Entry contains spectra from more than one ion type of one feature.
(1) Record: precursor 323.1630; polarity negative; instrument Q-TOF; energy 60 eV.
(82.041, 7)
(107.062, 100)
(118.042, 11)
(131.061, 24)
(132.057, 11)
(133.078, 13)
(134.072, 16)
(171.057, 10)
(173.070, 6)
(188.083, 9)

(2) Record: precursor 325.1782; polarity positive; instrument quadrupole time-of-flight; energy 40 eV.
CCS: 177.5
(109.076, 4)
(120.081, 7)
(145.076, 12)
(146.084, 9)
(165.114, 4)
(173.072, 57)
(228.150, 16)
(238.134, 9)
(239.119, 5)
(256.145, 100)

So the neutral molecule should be 324.1703 from 323.1630 as [M-H]-; 324.1709 from 325.1782 as [M+H]+.
Anyone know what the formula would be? C17H20N6O. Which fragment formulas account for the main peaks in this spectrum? from the [M+H]+ precursor, 256.145 C15H18N3O+, 238.134 C15H16N3+, 228.150 C14H18N3+, 173.072 C10H9N2O+, 145.076 C9H9N2+. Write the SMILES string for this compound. Cc1ccc2nc(CN3CCCCC3c3nnc[nH]3)cc(=O)n2c1.
